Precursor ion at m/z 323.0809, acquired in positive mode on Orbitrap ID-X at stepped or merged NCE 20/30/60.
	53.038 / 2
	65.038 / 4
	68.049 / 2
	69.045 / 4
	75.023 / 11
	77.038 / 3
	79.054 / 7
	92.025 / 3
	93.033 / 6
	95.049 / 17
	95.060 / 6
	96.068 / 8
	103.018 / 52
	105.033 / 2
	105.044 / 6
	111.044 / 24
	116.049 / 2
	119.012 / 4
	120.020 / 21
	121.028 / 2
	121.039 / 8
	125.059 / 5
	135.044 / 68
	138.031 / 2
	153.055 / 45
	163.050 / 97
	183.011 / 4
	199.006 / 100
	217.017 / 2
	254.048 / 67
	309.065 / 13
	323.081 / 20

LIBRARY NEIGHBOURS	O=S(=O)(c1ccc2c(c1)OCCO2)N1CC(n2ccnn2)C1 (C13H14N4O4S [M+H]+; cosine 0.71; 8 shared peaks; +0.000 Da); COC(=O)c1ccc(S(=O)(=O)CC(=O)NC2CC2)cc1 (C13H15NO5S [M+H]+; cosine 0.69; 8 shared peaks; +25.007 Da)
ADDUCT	[M+H]+
FORMULA	C13H14N4O4S
FRAGMENTS	254.048 C11H12NO4S+, 199.006 C8H7O4S+, 135.044 C8H7O2+, 103.018 C7H3O+, 95.049 C6H7O+
SMILES	C1(n2ccnn2)CN(S(=O)(=O)c2ccc(C(=O)OC)cc2)C1
